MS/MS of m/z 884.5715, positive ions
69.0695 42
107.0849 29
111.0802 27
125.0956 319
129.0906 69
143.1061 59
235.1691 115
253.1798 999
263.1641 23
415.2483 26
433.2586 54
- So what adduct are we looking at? [M+NH4]+
- Elemental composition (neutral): C47H78O14
- Fragment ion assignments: 253.1798 C15H25O3+; 235.1691 C15H23O2+; 143.1061 C8H15O2+; 129.0906 C7H13O2+; 125.0956 C8H13O+
- What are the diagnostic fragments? 69.0695 = prenyl cation
- Rings/DBs: 9
- Chemotaxonomic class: Fatty Acyls / Fatty acids and conjugates
- Biosynthetic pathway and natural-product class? Polyketides / Polyethers / Polyether ionophores
- Enter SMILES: COC1CCC(OC2CC(C3(C)CCC4(CC(O)C(C)C(C(C)C=C(C)C(=O)C(C)CC(C)C(=O)O)O4)O3)OC3(OC(C4OC(O)(CO)C(C)CC4C)CC3C)C2C)OC1C
- Substance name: Dianemycin
- Exam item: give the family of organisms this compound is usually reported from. Streptomycetaceae
- Which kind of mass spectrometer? Orbitrap ID-X
- CE: 20% (normalized)
